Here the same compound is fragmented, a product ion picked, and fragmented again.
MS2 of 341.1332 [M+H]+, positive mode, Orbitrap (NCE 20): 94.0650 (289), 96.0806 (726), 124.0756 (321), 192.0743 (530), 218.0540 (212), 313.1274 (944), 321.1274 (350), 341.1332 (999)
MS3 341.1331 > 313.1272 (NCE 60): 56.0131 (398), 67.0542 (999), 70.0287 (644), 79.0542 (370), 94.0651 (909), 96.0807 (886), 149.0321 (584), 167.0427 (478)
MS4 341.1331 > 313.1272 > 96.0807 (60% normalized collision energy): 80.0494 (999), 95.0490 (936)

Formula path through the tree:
C14H16F3N6O+ -(N2)-> C14H16F3N4O+ -(C8H6F3N3O)-> C6H10N+
formula: C14H15F3N6O
smiles: O=C(C1CCc2n[nH]nc2C1)N1CCn2c(cnc2C(F)(F)F)C1
